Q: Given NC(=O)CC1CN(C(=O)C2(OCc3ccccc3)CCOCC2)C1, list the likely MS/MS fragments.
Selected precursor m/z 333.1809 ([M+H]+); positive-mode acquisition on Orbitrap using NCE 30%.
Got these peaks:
44.050   39 C2H6N+; 91.054   1000 C7H7+; 98.060   202 C5H8NO+; 110.060   103 C6H8NO+; 111.044   40 C6H7O2+; 115.087   44 C5H11N2O+; 116.071   58 C5H10NO2+; 127.087   115 C6H11N2O+; 150.091   104 C9H12NO+; 177.102   43 C10H13N2O+; 178.086   39 C10H12NO2+; 195.113   82 C10H15N2O2+; 207.113   28 C11H15N2O2+; 225.123   268 C11H17N2O3+
